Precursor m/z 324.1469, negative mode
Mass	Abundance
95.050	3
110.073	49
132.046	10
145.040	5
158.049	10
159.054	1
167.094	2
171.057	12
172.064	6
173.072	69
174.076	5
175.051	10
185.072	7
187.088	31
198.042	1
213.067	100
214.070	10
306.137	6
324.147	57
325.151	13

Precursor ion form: [M-H]-. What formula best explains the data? C17H19N5O2. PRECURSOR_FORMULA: C17H18N5O2-. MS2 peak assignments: 213.067 C12H9N2O2-, 187.088 C11H11N2O-, 173.072 C10H9N2O-, 171.057 C10H7N2O-, 110.073 C5H8N3-. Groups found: amide; aniline nitrogen; benzene ring; pyrazole; alkyne. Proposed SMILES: C#CCNC(=O)c1ccccc1NCC(=O)Nc1cc(C)nn1C. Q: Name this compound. 2-({[(1,3-dimethyl-1H-pyrazol-5-yl)carbamoyl]methyl}amino)-N-(prop-2-yn-1-yl)benzamide. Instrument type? Bruker timsTOF Pro 2. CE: 20 eV. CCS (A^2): 181.1.
